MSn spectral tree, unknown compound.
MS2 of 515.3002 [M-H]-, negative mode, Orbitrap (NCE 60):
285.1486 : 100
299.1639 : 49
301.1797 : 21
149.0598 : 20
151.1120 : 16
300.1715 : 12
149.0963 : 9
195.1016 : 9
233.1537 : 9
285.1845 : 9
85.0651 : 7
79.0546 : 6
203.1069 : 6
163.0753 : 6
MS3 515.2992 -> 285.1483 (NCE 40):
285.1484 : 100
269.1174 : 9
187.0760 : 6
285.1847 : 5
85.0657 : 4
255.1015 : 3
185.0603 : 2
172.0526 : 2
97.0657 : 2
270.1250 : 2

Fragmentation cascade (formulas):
C30H43O7- -(C12H22O4)-> C18H21O3-
{"formula": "C30H44O7", "smiles": "CC(CC(=O)CC(C)C1CC(O)C2(C)C3=C(C(=O)CC12C)C1(C)CCC(=O)C(C)(C)C1CC3O)C(=O)O", "name": "Ganoderic acid A", "reported_from": "Ganoderma lucidum, Ganoderma sinense"}
